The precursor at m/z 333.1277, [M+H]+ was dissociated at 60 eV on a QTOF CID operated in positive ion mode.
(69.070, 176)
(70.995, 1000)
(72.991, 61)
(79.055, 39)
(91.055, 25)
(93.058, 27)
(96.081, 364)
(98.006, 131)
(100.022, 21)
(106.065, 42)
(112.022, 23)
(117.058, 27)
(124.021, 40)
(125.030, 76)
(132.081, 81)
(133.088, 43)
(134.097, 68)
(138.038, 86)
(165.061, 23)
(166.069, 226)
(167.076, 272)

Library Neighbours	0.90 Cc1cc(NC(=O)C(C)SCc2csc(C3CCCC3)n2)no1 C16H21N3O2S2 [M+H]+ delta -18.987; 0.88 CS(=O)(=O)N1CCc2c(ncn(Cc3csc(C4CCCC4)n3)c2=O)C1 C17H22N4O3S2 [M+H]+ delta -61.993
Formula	C17H20N2O3S
Fragments	167.076 C9H13NS+, 166.069 C9H12NS+, 138.038 C7H8NS+, 125.030 C6H7NS+, 124.021 C6H6NS+, 106.065 C7H8N+, 98.006 C4H4NS+, 69.070 C5H9+
Groups	amide; benzene ring; thiazole
Smiles	NC(=O)COc1ccc(OCc2csc(C3CCCC3)n2)cc1
